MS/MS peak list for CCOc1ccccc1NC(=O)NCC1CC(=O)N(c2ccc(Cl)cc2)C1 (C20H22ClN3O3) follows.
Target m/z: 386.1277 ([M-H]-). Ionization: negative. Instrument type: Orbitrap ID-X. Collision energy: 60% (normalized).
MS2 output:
# MZ,Height
166.042,9
126.011,7
108.045,100
107.037,52
41.998,31
